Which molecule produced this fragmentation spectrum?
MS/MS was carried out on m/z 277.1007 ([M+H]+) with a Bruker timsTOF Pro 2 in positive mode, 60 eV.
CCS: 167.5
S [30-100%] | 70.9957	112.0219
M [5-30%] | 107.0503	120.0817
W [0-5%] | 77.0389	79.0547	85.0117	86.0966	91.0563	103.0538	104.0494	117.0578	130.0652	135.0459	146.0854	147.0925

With [M+H]+ as the ion type, we get M = 277.1007 - 1.0073 = 276.0934.
Got 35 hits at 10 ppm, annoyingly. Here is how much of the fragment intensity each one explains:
C14H16N2O2S +0.6 ppm, 100%
C9H17ClN6S +3.7 ppm, 98%
C7H13FN8OS +6.2 ppm, 100%
Fragment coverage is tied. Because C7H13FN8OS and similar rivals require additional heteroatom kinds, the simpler C14H16N2O2S is chosen (+0.6 ppm; RDBE 8).
Annotated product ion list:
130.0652 C9H8N+, loss of C5H9NO2S
120.0817 C8H10N+, loss of C6H7NO2S
112.0219 C5H6NS+, loss of C9H11NO2
107.0503 C7H7O+, loss of C7H10N2OS
79.0547 C6H7+, loss of C8H10N2O2S
Structural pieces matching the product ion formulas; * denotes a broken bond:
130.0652 *CN(C)Cc1ccc(*)cc1
120.0817 *c1ccc(CN(*)C)cc1
112.0219 *Cc1cnc(C)s1
107.0503 *C(=O)c1ccc(*)cc1
Final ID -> OC(=O)c1ccc(CN(C)Cc2cnc(C)s2)cc1 | C14H16N2O2S
